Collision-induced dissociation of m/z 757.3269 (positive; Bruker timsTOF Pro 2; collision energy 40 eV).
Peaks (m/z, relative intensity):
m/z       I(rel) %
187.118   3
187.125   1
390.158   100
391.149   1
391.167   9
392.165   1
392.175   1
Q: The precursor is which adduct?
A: [2M+Na]+
Q: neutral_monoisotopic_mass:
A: 367.1696
Q: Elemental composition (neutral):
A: C21H22FN3O2
Q: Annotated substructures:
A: amide; aniline nitrogen; benzene ring; aryl fluoride
Q: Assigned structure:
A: CC(C)N(C)c1ccccc1NC(=O)Cc1coc(-c2ccc(F)cc2)n1
